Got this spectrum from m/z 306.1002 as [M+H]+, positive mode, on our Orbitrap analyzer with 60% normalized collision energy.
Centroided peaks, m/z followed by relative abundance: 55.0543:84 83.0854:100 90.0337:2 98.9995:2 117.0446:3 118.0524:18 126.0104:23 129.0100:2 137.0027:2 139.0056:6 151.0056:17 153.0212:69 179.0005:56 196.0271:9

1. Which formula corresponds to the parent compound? C15H16ClN3O2
2. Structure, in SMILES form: O=C(Nc1nnc(-c2ccccc2Cl)o1)C1CCCCC1
3. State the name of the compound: N-[5-(2-chlorophenyl)-1,3,4-oxadiazol-2-yl]cyclohexanecarboxamide
